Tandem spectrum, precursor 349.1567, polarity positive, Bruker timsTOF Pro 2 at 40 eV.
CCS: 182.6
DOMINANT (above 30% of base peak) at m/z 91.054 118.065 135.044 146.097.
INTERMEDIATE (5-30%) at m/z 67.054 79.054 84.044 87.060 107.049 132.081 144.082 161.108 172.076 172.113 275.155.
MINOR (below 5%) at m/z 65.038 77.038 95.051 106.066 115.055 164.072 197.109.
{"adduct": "[M+H]+", "neutral_mass": "348.1485", "fragments": "146.097 C7H13FNO+, 118.065 C8H8N+, 91.054 C7H7+", "diagnostic_ions": "91.054 = benzyl/tropylium", "formula": "C18H21FN2O4", "rdbe": "9", "groups": "carboxylic acid; amide; lactam; benzene ring", "smiles": "O=C(O)C(c1ccccc1)N1CCC(NC(=O)C2(CF)CCC2)C1=O", "name": "2-{3-[1-(fluoromethyl)cyclobutaneamido]-2-oxopyrrolidin-1-yl}-2-phenylacetic acid"}
